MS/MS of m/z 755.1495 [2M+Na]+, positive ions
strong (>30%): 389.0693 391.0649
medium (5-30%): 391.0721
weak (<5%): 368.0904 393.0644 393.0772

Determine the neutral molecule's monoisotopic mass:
366.0805
Elemental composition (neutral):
C17H19ClN2O3S
Which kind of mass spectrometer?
Bruker timsTOF Pro 2
Energy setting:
20 eV
CCS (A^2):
264.2
